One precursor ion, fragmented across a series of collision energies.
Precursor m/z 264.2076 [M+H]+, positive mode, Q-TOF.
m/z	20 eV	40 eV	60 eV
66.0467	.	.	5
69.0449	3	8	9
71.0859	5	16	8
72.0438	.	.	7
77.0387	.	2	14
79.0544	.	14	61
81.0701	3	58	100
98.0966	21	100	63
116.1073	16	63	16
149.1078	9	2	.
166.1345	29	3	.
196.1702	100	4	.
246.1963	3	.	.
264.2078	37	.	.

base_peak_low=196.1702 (C12H22NO+); base_peak_high=81.0701 (C6H9+)
formula	C15H25N3O
smiles	CCC(CC)C(=O)NC1CCCCC1n1cccn1
name	2-ethyl-N-[2-(1H-pyrazol-1-yl)cyclohexyl]butanamide
